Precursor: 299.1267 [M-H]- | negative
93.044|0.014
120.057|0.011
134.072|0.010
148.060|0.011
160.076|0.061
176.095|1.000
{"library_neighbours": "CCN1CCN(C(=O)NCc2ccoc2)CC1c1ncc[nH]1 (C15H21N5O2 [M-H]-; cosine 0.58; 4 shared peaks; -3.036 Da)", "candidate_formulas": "C14H16N6O2 (+1.7 ppm), C11H20ClF3N4 (+3.7 ppm), C9H16F4N6O (+6.0 ppm); 37 CHNOPSFCl formulas within 10 ppm", "formula": "C14H16N6O2", "groups": "amide, furan, pyrimidine", "smiles": "Cc1nc2nc(N)nn2c(C)c1CC(=O)NCc1ccco1", "instrument": "Bruker timsTOF Pro 2", "collision_energy": "40 eV", "ccs": "171.9"}
